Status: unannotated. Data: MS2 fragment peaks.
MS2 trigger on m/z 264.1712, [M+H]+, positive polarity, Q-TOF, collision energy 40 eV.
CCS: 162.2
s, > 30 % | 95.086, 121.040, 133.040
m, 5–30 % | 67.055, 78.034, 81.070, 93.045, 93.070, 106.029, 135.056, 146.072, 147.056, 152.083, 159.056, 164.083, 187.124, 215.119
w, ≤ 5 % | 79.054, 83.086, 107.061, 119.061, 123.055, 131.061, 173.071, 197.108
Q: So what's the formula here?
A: C14H21N3O2
Q: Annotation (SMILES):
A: CNC(=O)c1cccnc1NCC1(O)CCCCC1
